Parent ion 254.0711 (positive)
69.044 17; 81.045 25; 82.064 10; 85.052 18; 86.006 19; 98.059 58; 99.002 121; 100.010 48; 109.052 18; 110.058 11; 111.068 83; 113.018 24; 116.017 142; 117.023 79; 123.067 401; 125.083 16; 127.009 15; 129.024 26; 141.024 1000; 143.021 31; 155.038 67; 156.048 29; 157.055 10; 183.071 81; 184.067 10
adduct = [M+H-NH3]+
formula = C9H14N6O2S
fragments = 183.071 C7H11N4S+, 155.038 C5H7N4S+, 141.024 C4H5N4S+, 123.067 C5H7N4+, 117.023 C2H5N4S+, 116.017 C4H6NOS+, 100.010 C3H4N2S+, 99.002 C3H3N2S+
smiles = C(C)(Sc1nnc(N)n1CC=C)C(=O)NC(N)=O
instrument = Bruker timsTOF Pro 2
collision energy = 40 eV
ccs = 150.7
